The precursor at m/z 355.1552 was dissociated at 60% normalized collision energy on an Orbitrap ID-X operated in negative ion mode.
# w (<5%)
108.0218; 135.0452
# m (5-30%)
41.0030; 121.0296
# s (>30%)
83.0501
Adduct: [M-H]-
Anyone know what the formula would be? C21H24O5
Anyone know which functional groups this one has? ketone; phenol; methoxy; benzene ring
Compound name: Gingerenone A
Annotation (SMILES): COc1cc(CCC=CC(=O)CCc2ccc(O)c(OC)c2)ccc1O
Typical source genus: Zingiber
